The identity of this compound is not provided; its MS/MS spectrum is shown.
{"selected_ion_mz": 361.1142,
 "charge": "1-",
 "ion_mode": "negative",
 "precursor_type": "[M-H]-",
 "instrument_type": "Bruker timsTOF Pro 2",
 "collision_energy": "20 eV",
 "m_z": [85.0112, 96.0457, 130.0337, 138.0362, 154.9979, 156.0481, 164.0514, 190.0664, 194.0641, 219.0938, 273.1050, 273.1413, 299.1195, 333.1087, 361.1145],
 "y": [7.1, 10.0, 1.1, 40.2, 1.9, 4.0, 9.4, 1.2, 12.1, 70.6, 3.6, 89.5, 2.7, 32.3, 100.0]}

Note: [M-H]- assumed; M = 361.1142 + 1.0073 = 362.1215 Da.
Accurate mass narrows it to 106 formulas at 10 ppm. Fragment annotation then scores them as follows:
C9H21ClF2N8OS -0.2 ppm, 78%
C11H27ClN4O3S2 +0.5 ppm, 87%
C17H19FN4O2S +0.6 ppm, 97%
C10H27N4O4PS2 +0.9 ppm, 93%
C9H23FN6O4S2 +2.4 ppm, 82%
Fragments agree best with C17H19FN4O2S, which has 10 rings plus double bonds and a +0.6 ppm error.
Which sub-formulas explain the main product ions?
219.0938 C12H12FN2O-, loss of C5H6N2OS
164.0514 C9H7FNO-, loss of C8H11N3OS
138.0362 C7H5FNO-, loss of C10H13N3OS
96.0457 C5H6NO-, loss of C12H12FN3OS
Proposed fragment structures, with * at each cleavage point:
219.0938 *N1CCC(NC(=O)c2ccc(F)cc2)CC1
138.0362 *NC(=O)c1ccc(F)cc1
Our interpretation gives N-[1-(4-ethyl-1,2,3-thiadiazole-5-carbonyl)piperidin-4-yl]-4-fluorobenzamide (C17H19FN4O2S): C1CN(C(=O)c2snnc2CC)CCC1NC(=O)c1ccc(F)cc1
